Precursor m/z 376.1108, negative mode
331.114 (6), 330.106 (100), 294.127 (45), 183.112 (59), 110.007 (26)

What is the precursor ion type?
[M+HCOO]-
Which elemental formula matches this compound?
C14H22ClN3O2S
Canonical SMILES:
O=C(NCc1ccc(Cl)s1)NCC(O)CN1CCCCC1
Instrument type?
Bruker timsTOF Pro 2
CE:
20 eV
Collision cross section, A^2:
190.9
